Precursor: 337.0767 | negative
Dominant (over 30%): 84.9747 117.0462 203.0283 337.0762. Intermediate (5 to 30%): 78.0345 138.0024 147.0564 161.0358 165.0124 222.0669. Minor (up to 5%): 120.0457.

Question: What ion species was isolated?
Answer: [M-H]-
Question: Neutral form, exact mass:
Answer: 338.0837
Question: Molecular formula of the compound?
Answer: C17H14N4O2S
Question: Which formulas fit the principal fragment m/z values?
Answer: 222.0669 C13H8N3O-, 203.0283 C10H7N2OS-, 165.0124 C7H5N2OS-, 161.0358 C8H5N2O2-, 147.0564 C8H7N2O-, 117.0462 C7H5N2-, 84.9747 C3HOS-, 78.0345 C5H4N-
Question: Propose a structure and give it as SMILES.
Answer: N#Cc1ccc(NC(=O)C2CSCN2C(=O)c2ccncc2)cc1
Question: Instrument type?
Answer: Bruker timsTOF Pro 2
Question: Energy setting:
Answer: 20/40/60 eV combined
Question: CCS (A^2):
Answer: 179.4
